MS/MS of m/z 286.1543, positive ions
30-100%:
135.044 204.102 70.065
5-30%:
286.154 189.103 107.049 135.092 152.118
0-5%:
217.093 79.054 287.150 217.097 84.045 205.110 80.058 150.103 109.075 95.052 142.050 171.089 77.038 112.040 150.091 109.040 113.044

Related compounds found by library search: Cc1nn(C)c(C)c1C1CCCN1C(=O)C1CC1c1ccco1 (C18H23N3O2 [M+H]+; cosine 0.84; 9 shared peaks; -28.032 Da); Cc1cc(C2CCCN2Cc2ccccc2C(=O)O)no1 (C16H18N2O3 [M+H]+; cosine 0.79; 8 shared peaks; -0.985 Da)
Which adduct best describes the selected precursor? [M+H]+
State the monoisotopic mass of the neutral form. 285.1477
Formulas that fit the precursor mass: C16H19N3O2 (-2.5 ppm), C7H21FN7O2P (-2.9 ppm), C8H20FN5O5 (+7.6 ppm); 21 CHNOPSFCl formulas within 10 ppm
Proposed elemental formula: C16H19N3O2
Q: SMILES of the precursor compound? Cn1cc(C2CCCN2C(=O)C2CC2c2ccco2)cn1
Which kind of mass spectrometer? Bruker timsTOF Pro 2
CE: 20 eV
CCS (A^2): 162.4
